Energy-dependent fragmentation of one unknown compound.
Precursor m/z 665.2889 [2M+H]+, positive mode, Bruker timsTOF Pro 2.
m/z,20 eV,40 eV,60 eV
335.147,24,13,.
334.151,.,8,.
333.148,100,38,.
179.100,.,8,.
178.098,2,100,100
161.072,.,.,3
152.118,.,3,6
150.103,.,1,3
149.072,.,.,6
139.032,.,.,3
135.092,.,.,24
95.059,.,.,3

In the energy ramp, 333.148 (C17H22ClN4O+) starts as the base peak and 178.098 (C9H12N3O+) ends as it.
1. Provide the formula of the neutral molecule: C17H21ClN4O
2. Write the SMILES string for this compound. Cc1ccc(Cl)cc1CNC(=O)N1CCC(c2ccn[nH]2)CC1
